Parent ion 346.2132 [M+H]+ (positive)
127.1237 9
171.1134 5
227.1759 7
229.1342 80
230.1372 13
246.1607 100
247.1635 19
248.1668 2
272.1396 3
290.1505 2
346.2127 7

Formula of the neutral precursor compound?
C19H27N3O3
What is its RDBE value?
8
Proposed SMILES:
CC(C)(C)OC(=O)NCC1CCN(Cc2nc3ccccc3o2)CC1
MS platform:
Bruker timsTOF Pro 2
CE:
20 eV
CCS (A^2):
184.6
